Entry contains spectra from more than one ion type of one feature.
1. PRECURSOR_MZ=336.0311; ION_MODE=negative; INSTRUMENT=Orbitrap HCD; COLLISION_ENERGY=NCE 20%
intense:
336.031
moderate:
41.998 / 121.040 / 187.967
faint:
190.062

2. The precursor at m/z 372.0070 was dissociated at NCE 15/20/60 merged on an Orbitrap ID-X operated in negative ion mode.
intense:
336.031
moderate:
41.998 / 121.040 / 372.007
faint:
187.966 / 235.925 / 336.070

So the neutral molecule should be 337.0384 from 336.0311 as [M-H]-; 337.0376 from 372.0070 as [M+Cl]-.
FORMULA	C15H13Cl2N3O2
FRAGMENTS	from the [M+Cl]- precursor, 336.031 C15H12Cl2N3O2-, 41.998 CNO-
SMILES	O=C(NCCNC(=O)c1ccc(Cl)c(Cl)c1)c1ccncc1
